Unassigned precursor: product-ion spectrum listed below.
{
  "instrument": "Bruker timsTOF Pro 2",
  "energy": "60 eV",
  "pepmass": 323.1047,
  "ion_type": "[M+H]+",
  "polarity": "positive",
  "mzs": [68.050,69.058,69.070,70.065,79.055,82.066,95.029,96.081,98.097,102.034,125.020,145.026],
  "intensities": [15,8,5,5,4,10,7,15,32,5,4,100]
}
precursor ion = C13H18F3N2O2S+
formula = C13H17F3N2O2S
rdbe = 5
smiles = O=S(=O)(NCCC1CCNC1)c1ccccc1C(F)(F)F
